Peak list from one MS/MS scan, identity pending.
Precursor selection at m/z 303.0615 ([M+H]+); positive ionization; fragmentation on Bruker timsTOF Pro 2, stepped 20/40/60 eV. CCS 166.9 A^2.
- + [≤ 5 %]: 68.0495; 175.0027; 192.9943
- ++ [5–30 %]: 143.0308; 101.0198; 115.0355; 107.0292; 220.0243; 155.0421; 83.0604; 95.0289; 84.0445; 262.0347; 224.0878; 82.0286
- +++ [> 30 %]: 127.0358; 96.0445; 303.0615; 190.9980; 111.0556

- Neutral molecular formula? C12H12F2N2O3S
- Give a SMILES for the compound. Cc1cc(CNS(=O)(=O)c2cc(F)c(C)cc2F)on1
